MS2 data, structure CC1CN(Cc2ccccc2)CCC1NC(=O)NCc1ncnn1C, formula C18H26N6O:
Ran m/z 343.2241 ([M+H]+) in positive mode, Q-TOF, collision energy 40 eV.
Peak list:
# ABUNDANT, 30-100%
91.0545 [C7H7+]	96.0560 [C4H6N3+]
# LESS ABUNDANT, 5-30%
84.0560 [C3H6N3+]	113.0825 [C4H9N4+]	139.0619 [C5H7N4O+]	188.1436 [C13H18N+]	231.1492 [C14H19N2O+]
# LOW ABUNDANCE, 0-5%
139.0880 [C7H11N2O+]
Collision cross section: 184.8
